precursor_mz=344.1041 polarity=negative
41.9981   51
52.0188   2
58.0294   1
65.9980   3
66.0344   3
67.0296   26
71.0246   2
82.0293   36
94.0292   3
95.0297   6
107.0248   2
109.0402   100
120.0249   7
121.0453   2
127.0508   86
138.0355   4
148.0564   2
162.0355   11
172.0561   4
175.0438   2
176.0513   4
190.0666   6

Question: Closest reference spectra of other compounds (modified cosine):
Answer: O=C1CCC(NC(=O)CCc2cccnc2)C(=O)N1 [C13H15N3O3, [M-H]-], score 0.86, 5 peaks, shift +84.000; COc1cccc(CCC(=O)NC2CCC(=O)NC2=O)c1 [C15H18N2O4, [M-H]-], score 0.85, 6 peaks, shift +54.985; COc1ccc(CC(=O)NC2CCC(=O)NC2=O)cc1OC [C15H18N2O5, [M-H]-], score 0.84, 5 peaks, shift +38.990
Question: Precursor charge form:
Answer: [M-H]-
Question: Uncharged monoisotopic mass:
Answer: 345.1125
Question: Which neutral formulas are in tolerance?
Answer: C13H20F4NO3P (-0.9 ppm), C14H29Cl2NS2 (-1.4 ppm), C9H17F6N3O4 (-2.7 ppm), C17H16FN3O4 (-3.2 ppm), C18H20NO4P (-4.7 ppm); 37 CHNOPSFCl formulas within 5 ppm
Question: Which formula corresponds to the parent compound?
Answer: C17H16FN3O4
Question: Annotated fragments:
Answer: 176.0513 C10H7FNO-, 172.0561 C11H7FN-, 127.0508 C5H7N2O2-, 109.0402 C5H5N2O-, 95.0297 C6H4F-, 82.0293 C4H4NO-, 67.0296 C3H3N2-, 41.9981 CNO-
Question: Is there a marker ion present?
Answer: 41.9981 = cyanate
Question: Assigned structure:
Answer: C1(=O)NC(=O)CCC1NC(=O)CCc1ncc(-c2ccc(F)cc2)o1
Question: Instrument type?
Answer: Orbitrap ID-X
Question: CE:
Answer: 60% (normalized)
